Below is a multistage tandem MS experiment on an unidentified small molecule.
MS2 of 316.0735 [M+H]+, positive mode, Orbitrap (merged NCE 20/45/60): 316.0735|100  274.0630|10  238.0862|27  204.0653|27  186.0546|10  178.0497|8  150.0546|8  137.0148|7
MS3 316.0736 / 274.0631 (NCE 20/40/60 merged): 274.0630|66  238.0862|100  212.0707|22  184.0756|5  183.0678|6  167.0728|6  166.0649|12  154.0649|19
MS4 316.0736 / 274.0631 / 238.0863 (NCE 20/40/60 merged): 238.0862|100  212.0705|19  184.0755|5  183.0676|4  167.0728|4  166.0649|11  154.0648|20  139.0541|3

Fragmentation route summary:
C17H15ClNO3+, minus C2H2O gives C15H13ClNO2+, minus ClH gives C15H12NO2+
1. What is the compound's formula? C17H14ClNO3
2. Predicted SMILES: O=C1CC(c2ccccc2Cl)c2cc3c(cc2N1)OCCO3
3. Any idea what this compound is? 9-(2-chlorophenyl)-2,3,8,9-tetrahydro[1,4]dioxino[2,3-g]quinolin-7(6H)-one
